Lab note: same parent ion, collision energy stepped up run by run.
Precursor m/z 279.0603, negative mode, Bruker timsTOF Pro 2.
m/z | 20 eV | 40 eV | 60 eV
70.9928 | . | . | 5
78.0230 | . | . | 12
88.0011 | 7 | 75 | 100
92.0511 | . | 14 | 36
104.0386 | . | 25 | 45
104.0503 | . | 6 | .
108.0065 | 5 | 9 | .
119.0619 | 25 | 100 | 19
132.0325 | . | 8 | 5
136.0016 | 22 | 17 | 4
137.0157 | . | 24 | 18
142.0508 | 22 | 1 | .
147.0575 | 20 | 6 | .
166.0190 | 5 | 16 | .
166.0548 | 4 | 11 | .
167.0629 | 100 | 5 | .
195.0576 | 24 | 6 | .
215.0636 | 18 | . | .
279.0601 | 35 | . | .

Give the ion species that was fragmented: [M-H]-
Fragmentation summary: 215.0636 C9H9F2N2O2-; 195.0576 C9H8FN2O2-; 142.0508 C6H8NO3-; 136.0016 C4HF3NO-; 119.0619 C7H7N2-; 92.0511 C6H6N-
Predicted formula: C10H11F3N2O4
Any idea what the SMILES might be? C(CC)C(NC(=O)c1ncoc1C(F)(F)F)C(=O)O
